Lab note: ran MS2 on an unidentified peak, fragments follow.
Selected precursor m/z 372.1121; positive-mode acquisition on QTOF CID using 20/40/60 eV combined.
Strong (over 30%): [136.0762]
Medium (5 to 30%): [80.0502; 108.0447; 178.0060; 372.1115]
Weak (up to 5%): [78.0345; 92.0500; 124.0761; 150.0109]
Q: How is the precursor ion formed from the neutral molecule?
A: [M+H]+
Q: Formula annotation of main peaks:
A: 178.0060 C9H5ClNO+; 150.0109 C8H5ClN+; 136.0762 C8H10NO+; 108.0447 C6H6NO+; 80.0502 C5H6N+
Q: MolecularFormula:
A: C19H18ClN3O3
Q: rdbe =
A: 12
Q: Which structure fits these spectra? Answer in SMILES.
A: CCn1cccc(CNC(=O)c2c(-c3ccccc3Cl)noc2C)c1=O
